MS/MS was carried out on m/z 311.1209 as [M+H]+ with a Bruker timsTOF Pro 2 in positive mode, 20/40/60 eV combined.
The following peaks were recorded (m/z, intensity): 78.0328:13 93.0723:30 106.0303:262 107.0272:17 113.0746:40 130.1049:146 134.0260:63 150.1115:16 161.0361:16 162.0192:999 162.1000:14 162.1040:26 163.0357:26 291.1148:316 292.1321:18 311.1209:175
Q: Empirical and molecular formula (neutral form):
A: C15H16F2N2O3
Q: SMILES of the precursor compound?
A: O=C(NCC1CCC(F)(F)CC1)c1cccc2oc(=O)[nH]c12
